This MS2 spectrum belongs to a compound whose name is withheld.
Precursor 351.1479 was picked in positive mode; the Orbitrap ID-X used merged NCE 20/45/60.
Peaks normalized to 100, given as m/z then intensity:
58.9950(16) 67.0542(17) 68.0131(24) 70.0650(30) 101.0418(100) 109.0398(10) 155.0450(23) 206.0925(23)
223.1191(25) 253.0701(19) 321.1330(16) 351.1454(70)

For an [M+H]+ ion, the uncharged species has mass 351.1479 - 1.0073 = 350.1406 Da.
Exam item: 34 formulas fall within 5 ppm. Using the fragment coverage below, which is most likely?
C11H23ClN8OS +0.6 ppm, 81%
C10H23N8O2PS +1.1 ppm, 81%
C14H24F2N4S2 -1.2 ppm, 83%
C16H22N4O3S -1.8 ppm, 88%
C16H25ClF2N2S +3.2 ppm, 77%
Checked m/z 68.0131 again - fits C3H2NO+ under C16H22N4O3S, nothing fits under C14H24F2N4S2.
Fragment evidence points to C16H22N4O3S; deviation -1.8 ppm, 8 rings plus double bonds.
Assigned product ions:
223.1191 C10H15N4O2+, loss of C6H8OS
206.0925 C10H12N3O2+, loss of C6H11NOS
109.0398 C5H5N2O+, loss of C11H18N2O2S
101.0418 C5H9S+, loss of C11H14N4O3
70.0650 C4H8N+, loss of C12H15N3O3S; pyrrolinium (proline/pyrrolidine immonium)
68.0131 C3H2NO+, loss of C13H21N3O2S
67.0542 C5H7+, loss of C11H16N4O3S
58.9950 C2H3S+, loss of C14H20N4O3
It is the C16H22N4O3S compound drawn as Cc1nc(C(=O)N2CCC(NC(=O)C3CCCSC3)C2)cc(=O)[nH]1.
